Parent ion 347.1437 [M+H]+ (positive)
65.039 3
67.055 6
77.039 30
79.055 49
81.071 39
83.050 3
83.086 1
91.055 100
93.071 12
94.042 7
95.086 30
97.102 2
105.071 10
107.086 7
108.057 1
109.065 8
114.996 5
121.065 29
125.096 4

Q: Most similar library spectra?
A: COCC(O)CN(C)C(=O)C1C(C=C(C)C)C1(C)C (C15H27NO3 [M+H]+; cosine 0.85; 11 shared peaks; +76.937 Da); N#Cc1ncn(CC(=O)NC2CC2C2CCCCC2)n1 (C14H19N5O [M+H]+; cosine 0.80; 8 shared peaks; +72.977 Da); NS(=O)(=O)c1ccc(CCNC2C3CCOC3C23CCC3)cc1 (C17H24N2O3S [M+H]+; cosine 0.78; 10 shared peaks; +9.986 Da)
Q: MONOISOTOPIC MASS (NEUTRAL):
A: 346.1351
Q: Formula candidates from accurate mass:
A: C18H22N2O3S (+3.8 ppm), C17H24ClFO4 (+4.9 ppm), C12H22ClF3N4O2 (-5.5 ppm), C12H23N6O2PS (+6.8 ppm), C13H26ClF2N2O2P (-7.0 ppm); 76 CHNOPSFCl formulas within 10 ppm
Q: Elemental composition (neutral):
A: C18H22N2O3S
Q: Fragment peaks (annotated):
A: 121.065 C8H9O+; 105.071 C8H9+; 95.086 C7H11+; 93.071 C7H9+; 91.055 C7H7+; 81.071 C6H9+; 79.055 C6H7+; 77.039 C6H5+
Q: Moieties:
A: methoxy; thioether; benzene ring
Q: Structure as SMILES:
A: O(C)c1ccccc1Cc1nnc(SCC23CCCC2CCO3)o1
Q: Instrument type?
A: Bruker timsTOF Pro 2
Q: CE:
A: 60 eV
Q: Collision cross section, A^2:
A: 183.7
